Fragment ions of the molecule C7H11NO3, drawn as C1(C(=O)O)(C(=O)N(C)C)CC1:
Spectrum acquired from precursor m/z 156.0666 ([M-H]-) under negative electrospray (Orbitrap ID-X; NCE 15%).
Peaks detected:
m/z	rel. int.	annotation
85.0292	7	C4H5O2-
94.0660	9	C6H8N-
110.0609	51	C6H8NO-
112.0765	73	C6H10NO-
156.0663	100	C7H10NO3-
